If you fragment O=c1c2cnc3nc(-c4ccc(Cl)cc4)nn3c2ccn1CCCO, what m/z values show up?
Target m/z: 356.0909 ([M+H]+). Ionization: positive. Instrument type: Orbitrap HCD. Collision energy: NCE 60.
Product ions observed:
**+++ [> 30 %]** 164.0455, 298.0491 [C14H9ClN5O+]
**++ [5–30 %]** 118.0400, 146.0349
**+ [≤ 5 %]** 255.0430, 262.0723 [C14H8N5O+], 271.0381
